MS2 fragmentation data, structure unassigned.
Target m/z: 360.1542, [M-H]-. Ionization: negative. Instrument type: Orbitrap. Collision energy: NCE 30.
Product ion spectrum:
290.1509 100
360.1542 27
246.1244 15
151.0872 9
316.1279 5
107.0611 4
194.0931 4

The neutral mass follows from [M-H]- as 360.1542 + 1.0073 = 361.1615 Da.
formula_candidates=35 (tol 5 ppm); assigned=C16H22F3N3O3; error=+0.4 ppm; rdbe=6
Major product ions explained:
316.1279 C14H17F3N3O2-, loss of C2H4O
290.1509 C15H20N3O3-, loss of CHF3
246.1244 C13H16N3O2-, loss of C3H5F3O
194.0931 C9H12N3O2-, loss of C7H9F3O
151.0872 C8H11N2O-, loss of C8H10F3NO2
107.0611 C6H7N2-, loss of C10H14F3NO3
Give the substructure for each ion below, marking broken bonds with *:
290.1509 *C1(O)CCC(NC(=O)c2n[nH]c3c2CC(C)OC3C)CC1
194.0931 *NC(=O)c1n[nH]c2c1CC(C)OC2C
151.0872 *c1n[nH]c2c1CC(C)OC2C
The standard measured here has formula C16H22F3N3O3 and structure CC1Cc2c(C(=O)NC3CCC(O)(C(F)(F)F)CC3)n[nH]c2C(C)O1.
Record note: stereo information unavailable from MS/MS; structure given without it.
